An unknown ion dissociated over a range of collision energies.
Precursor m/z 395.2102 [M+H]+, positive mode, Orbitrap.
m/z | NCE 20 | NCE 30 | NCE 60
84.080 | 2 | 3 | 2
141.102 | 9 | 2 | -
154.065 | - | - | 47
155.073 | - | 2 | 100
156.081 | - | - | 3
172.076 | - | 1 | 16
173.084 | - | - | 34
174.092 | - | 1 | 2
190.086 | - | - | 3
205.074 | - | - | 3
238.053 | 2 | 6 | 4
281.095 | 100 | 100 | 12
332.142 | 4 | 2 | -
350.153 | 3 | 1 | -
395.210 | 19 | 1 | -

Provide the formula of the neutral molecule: C19H30N4O3S
Molecular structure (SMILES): CNC1CCCN(C(=O)c2cc(S(=O)(=O)N(C)C)ccc2N2CCCC2)C1
